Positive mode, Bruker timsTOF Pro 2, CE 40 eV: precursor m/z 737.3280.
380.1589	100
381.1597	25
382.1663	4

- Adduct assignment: [2M+Na]+
- Elemental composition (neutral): C19H23N3O4
- Major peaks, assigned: 380.1589 C19H23N3NaO4+
